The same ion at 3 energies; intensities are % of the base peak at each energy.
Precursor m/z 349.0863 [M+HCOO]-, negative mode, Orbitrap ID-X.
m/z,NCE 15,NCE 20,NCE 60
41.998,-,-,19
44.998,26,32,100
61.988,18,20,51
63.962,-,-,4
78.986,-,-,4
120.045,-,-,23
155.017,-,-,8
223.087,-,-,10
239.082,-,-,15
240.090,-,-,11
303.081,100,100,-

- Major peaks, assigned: 303.081 C15H15N2O3S-; 223.087 C14H11N2O-; 120.045 C7H6NO-; 41.998 CNO-
- What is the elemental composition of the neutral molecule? C15H16N2O3S
- Give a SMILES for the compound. CS(=O)(=O)c1ccc(NCc2ccc(C(N)=O)cc2)cc1
